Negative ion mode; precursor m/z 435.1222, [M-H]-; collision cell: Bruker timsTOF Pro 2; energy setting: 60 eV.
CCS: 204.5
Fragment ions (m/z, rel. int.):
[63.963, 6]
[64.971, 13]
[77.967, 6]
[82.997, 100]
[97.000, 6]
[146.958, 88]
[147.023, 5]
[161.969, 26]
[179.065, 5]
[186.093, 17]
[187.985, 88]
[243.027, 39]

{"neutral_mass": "436.1291", "precursor_ion": "C21H24FN2O3S2-", "formula": "C21H25FN2O3S2", "rdbe": "10", "smiles": "O=C(N1CCC(NS(=O)(=O)c2cccs2)CC1)C1(c2ccccc2F)CCCC1"}
